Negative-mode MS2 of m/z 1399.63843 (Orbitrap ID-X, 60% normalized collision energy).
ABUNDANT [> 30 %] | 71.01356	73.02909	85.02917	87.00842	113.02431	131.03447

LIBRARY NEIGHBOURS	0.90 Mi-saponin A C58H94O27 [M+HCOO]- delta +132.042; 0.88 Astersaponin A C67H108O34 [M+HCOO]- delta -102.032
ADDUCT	[M+HCOO]-
FORMULA	C63H102O31
CLASS	Terpene glycosides
NP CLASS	Terpenoids / Triterpenoids
GROUPS	ester, alcohol, glycoside
SMILES	CC1OC(OC2C(O)COC(OC3C(C)OC(OC4C(OC(=O)C56CCC(C)(C)CC5C5=CCC7C8(C)CC(O)C(OC9OC(CO)C(O)C(O)C9O)C(C)(CO)C8C(O)CC7(C)C5(C)CC6)OCC(O)C4O)C(O)C3OC3OCC(O)(CO)C3O)C2O)C(O)C(O)C1O
NAME	Mi-saponin B
REPORTED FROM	Madhuca longifolia
